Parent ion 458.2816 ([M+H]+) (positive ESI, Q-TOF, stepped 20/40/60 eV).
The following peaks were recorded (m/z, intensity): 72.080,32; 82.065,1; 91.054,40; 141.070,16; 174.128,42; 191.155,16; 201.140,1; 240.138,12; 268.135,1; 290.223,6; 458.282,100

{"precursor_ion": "C29H36N3O2+", "diagnostic_ions": "91.054 = benzyl/tropylium; 72.080 = valine immonium", "formula": "C29H35N3O2", "rdbe": "14", "smiles": "c1cccc2cccc(CC(=O)NC(C(=O)NC3CCN(Cc4ccccc4)CC3)C(C)C)c12", "name": "N-(1-benzylpiperidin-4-yl)-3-methyl-2-[2-(naphthalen-1-yl)acetamido]butanamide"}
